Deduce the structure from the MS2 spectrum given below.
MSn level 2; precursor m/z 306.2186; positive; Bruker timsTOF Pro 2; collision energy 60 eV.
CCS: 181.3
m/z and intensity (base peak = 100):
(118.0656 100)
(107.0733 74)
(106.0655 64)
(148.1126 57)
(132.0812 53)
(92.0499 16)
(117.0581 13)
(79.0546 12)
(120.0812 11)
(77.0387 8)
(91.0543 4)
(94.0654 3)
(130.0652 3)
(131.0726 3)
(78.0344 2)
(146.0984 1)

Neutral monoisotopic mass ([M+H]+): 306.2186 - 1.0073 = 305.2113 Da
Accurate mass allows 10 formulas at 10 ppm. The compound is C17H27N3O2 (+3.3 ppm, 6 rings plus double bonds).
Working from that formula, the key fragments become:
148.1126 C10H14N+, loss of C7H14N2O2
132.0812 C9H10N+, loss of C8H18N2O2
118.0656 C8H8N+, loss of C9H20N2O2
107.0733 C7H9N+, loss of C10H19N2O2
106.0655 C7H8N+, loss of C10H20N2O2
Candidate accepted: Cc1cccnc1C(NCC(=O)NC1CCOCC1)C(C)C, C17H27N3O2.
